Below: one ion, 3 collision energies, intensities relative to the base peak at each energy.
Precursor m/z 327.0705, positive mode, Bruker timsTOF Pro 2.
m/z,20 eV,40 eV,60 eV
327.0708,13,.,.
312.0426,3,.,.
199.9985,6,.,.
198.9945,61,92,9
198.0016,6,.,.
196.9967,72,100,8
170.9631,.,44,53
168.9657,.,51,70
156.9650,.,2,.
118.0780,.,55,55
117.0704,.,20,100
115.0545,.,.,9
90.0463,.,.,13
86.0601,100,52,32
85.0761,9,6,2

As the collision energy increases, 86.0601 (C4H8NO+) gives way to 117.0704 (C9H9+) as the dominant ion.
Adduct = [M+H]+
Fragments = 196.9967 C9H10Br+, 118.0780 C9H10+, 117.0704 C9H9+, 86.0601 C4H8NO+
Formula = C14H19BrN2O2
Smiles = CC(C)(C(=O)NCCCC(N)=O)c1ccc(Br)cc1
